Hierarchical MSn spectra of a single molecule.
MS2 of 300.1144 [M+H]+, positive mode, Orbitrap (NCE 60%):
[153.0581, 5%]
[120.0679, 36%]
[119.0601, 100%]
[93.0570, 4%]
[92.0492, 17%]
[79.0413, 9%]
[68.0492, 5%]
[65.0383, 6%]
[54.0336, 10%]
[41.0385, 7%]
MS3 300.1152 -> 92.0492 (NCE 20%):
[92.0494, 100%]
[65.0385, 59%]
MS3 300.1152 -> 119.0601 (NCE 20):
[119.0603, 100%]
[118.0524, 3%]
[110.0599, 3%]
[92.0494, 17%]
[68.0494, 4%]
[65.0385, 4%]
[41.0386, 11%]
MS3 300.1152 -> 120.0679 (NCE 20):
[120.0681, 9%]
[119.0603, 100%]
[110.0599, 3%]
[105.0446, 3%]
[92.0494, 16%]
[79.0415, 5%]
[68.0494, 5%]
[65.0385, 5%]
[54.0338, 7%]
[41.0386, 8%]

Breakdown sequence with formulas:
C16H15FN3O2+ -(C9H8FNO2)-> C7H7N2+
C16H15FN3O2+ -(C9H7FNO2)-> C7H8N2+
1. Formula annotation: C16H14FN3O2
2. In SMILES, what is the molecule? O=C(c1ccnc(C2CC2)n1)N1CCOc2cccc(F)c21
